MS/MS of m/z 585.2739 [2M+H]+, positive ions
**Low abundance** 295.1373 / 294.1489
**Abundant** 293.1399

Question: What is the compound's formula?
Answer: C17H16N4O
Question: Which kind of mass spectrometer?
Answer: Bruker timsTOF Pro 2
Question: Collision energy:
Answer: 40 eV
Question: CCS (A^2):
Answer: 278.4
